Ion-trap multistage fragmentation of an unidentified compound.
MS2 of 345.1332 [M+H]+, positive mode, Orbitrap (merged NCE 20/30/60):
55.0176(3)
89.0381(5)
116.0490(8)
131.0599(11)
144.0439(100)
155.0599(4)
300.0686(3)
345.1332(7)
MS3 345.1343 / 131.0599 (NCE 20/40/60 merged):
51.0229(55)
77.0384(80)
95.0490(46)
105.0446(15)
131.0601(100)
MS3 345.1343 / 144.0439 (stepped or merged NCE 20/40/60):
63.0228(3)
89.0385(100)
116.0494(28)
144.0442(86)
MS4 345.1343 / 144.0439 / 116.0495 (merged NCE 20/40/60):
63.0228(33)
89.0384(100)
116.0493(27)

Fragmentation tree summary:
C20H17N4O2+, minus C12H10N2O2 gives C8H7N2+
C20H17N4O2+, minus C11H11N3O gives C9H6NO+, minus CO gives C8H6N+
Predicted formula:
C20H16N4O2
Identify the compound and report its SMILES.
O=C(c1cc2ccccc2[nH]1)N1CC(c2nc(-c3ccccc3)no2)C1
